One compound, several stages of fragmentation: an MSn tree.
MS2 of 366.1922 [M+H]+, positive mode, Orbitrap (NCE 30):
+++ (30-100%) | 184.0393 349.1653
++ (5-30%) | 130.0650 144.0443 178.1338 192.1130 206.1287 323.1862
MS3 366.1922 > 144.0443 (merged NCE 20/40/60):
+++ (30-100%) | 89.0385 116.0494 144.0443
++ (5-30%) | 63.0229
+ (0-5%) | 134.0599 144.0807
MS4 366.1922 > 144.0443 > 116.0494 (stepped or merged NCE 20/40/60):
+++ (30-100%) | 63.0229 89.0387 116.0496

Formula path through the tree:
C20H24N5O2+ -(C11H18N4O)-> C9H6NO+ -(CO)-> C8H6N+
1. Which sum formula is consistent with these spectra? C20H23N5O2
2. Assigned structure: Cc1cc(C2CCCN(C(=O)Cn3cc(C(N)=O)c4ccccc43)C2)n[nH]1
